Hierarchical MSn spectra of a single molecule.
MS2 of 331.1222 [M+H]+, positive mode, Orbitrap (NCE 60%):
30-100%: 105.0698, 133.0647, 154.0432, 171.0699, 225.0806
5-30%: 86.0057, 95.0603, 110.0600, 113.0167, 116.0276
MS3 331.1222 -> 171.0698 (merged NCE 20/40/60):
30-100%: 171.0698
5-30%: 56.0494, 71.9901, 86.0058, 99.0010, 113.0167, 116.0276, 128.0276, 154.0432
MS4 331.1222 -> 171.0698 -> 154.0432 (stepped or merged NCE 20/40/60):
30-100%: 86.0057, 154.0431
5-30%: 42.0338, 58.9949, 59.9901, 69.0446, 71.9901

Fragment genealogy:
C16H19N4O2S+ -(C10H8O2)-> C6H11N4S+ -(H3N)-> C6H8N3S+
What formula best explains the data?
C16H18N4O2S
2D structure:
Cc1nnc(N2CC(NC(=O)C3CCc4ccccc4O3)C2)s1
